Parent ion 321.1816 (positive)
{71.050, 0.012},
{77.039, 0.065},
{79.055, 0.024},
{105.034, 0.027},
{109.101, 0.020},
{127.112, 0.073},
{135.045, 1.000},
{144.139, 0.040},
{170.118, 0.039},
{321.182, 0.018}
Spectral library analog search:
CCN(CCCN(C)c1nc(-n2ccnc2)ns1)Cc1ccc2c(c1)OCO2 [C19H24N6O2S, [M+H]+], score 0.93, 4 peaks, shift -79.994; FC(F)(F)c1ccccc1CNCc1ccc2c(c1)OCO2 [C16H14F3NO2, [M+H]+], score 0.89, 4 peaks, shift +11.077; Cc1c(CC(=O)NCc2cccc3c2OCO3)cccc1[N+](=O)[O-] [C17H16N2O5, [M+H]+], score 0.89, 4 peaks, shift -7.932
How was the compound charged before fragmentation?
[M+H]+
Molecular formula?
C17H24N2O4
If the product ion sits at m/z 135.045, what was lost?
C9H18N2O2
Functional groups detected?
urea; benzene ring
Deduced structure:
O=C(NCCCC1CCCCO1)NCc1ccc2c(c1)OCO2
Which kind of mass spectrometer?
Bruker timsTOF Pro 2
Energy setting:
20/40/60 eV combined
CCS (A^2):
177.3
